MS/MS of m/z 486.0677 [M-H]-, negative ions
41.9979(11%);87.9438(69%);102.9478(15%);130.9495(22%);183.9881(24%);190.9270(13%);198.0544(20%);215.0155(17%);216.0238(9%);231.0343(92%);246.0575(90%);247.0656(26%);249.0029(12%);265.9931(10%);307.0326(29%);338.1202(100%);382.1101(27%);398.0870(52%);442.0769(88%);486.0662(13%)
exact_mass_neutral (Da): 487.0759. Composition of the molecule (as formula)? C23H21NO7S2. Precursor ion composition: C23H20NO7S2-. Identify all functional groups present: carboxylic acid; methoxy; thioether; benzene ring; thiazole. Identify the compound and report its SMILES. COc1cc(C2c3sc(=O)[nH]c3SCC2(CC(=O)O)C(=O)O)ccc1OCc1ccccc1. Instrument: Orbitrap ID-X. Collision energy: merged NCE 15/20/60.
